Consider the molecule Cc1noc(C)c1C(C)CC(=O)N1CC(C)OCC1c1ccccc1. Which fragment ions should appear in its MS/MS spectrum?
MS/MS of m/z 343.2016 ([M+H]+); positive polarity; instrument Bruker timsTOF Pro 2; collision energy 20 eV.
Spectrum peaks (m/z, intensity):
100.076 7
124.076 23
166.087 6
178.123 14
223.145 100
343.202 83
